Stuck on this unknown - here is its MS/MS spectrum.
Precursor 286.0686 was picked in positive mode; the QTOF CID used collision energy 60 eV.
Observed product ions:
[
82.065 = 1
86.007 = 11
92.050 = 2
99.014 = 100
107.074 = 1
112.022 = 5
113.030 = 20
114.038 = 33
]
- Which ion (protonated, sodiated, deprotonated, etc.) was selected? [M+H]+
- Neutral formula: C11H15N3O2S2
- Please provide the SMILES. c1(S(=O)(=O)NC2(C#N)CC2(C)C)cnc(CC)s1
- Known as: N-(1-cyano-2,2-dimethylcyclopropyl)-2-ethyl-1,3-thiazole-5-sulfonamide
